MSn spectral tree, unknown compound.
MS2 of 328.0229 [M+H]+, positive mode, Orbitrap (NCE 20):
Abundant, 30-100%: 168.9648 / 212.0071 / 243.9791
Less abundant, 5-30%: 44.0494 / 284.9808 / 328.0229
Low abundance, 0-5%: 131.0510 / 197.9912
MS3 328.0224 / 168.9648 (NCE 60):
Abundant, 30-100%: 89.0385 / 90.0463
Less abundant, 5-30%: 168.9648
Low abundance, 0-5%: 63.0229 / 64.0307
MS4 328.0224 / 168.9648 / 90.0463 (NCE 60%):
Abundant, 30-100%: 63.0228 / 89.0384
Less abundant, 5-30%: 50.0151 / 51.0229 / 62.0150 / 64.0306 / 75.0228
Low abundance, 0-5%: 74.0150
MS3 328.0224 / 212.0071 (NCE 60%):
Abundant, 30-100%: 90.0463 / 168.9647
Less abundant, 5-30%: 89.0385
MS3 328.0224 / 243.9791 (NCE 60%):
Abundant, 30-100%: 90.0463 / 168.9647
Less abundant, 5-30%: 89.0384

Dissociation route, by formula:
C11H15BrN5S+, minus C4H9N5S gives C7H6Br+, minus Br gives C7H6+
C11H15BrN5S+, minus C2H4N4S gives C9H11BrN+
C11H15BrN5S+, minus C2H4N4 gives C9H11BrNS+
1. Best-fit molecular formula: C11H14BrN5S
2. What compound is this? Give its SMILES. Cn1nnnc1SCCNCc1ccc(Br)cc1
3. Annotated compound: N-(4-bromobenzyl)-2-[(1-methyl-1H-tetrazol-5-yl)sulfanyl]ethanamine
